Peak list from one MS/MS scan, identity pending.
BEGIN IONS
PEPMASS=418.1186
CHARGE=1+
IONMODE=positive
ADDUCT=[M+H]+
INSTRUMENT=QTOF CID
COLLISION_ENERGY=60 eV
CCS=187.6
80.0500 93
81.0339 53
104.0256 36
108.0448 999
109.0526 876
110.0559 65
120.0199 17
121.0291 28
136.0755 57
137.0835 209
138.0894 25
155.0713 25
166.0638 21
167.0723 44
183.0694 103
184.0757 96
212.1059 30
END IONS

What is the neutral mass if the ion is [M+H]+? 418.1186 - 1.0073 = 417.1113 Da.
Mass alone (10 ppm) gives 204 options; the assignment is C18H19N5O5S, error +1.5 ppm, RDBE 12.
Sub-formulas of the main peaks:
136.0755 C8H10NO+, loss of C10H10N4O4S
108.0448 C6H6NO+, loss of C12H14N4O4S
80.0500 C5H6N+, loss of C13H14N4O5S
Possible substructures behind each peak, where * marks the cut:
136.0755 *Nc1ccc(OCC)cc1
108.0448 *Nc1ccc(O*)cc1
What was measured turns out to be C(NC(=O)c1ccc(S(=O)(=O)Nc2ccc(OCC)cc2)cc1)c1n[nH]c(=O)[nH]1, i.e. C18H19N5O5S.
